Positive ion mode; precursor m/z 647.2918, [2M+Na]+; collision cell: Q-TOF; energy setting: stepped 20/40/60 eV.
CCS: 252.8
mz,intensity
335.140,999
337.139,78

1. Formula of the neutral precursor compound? C15H24N2O3S
2. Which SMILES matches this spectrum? CC(C)C(C)NC(=O)NCCCS(=O)(=O)c1ccccc1
